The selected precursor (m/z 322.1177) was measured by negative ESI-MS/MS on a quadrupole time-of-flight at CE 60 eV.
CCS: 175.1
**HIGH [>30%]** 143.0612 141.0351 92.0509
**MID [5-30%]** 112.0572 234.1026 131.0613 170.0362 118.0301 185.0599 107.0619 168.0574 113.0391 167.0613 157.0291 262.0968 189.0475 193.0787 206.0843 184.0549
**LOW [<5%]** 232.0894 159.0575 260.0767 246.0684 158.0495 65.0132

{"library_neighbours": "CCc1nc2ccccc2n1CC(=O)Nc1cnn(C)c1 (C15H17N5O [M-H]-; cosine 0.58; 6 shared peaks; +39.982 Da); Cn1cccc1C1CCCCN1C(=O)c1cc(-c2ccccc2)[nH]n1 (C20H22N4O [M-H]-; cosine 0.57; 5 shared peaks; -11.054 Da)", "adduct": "[M-H]-", "neutral_mass": "323.1245", "candidate_formulas": "C16H16F3N3O (+1.3 ppm), C13H18ClN7O (-3.6 ppm), C15H18FN3O4 (-9.8 ppm); 42 CHNOPSFCl formulas within 10 ppm", "formula": "C16H16F3N3O", "fragments": "260.0767 C14H10F2N2O-; 159.0575 C9H7N2O-; 158.0495 C9H6N2O-; 143.0612 C9H7N2-; 112.0572 C6H7FN-; 92.0509 C6H6N-; 65.0132 C3HN2-", "smiles": "O=C(c1cc(-c2ccccc2)[nH]n1)N1CCCC(C(F)(F)F)C1"}
